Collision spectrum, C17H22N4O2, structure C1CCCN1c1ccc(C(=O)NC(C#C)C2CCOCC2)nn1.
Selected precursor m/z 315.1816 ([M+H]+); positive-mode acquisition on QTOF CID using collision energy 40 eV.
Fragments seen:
(120.0810,490) "C8H10N+";(131.0605,151) "C8H7N2+";(148.0761,579) "C9H10NO+";(175.1000,104) "C9H11N4+";(176.0823,1000) "C9H10N3O+"
(230.1165,288);(231.1233,176) "C12H15N4O+"
CCS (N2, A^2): 187.9
